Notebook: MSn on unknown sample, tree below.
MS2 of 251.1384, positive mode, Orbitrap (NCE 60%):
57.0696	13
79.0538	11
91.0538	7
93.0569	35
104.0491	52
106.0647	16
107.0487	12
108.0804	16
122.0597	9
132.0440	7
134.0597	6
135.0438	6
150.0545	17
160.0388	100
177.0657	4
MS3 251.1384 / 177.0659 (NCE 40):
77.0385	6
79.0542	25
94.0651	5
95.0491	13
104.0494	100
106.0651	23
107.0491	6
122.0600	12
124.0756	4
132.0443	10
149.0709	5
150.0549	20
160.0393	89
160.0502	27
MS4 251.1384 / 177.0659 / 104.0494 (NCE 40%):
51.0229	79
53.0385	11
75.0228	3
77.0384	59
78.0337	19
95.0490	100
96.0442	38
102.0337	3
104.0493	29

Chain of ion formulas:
C13H19N2O3+, minus C4H10O gives C9H9N2O2+, minus C2H3NO2 gives C7H6N+
How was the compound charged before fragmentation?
[M+H]+
Suggest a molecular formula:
C13H18N2O3
Q: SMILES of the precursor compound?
Cc1ccc(C(=O)O)cc1NC(=O)NC(C)(C)C
